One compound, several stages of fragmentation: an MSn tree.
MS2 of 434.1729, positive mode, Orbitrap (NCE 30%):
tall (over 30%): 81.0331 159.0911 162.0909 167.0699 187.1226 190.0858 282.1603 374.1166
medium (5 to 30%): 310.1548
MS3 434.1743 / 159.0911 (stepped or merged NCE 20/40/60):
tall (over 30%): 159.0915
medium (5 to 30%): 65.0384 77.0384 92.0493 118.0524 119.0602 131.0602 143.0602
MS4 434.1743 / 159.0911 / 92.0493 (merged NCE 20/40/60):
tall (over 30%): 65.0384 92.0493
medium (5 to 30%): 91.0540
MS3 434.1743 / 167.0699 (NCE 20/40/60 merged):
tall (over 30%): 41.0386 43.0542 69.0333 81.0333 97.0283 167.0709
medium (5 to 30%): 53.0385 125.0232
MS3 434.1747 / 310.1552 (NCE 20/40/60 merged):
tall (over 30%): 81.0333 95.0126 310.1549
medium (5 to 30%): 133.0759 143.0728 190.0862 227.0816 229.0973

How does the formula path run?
C21H28N3O5S+, minus C11H17NO5S gives C10H11N2+, minus C4H5N gives C6H6N+
C21H28N3O5S+, minus C12H17N3O2S gives C9H11O3+
C21H28N3O5S+, minus C3H8O3S gives C18H20N3O2+
1. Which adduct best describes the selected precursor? [M+H]+
2. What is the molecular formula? C21H27N3O5S
3. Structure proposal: CC(C)OCc1ccc(C(=O)N2CCC(N3c4ccccc4N(C)S3(=O)=O)CC2)o1
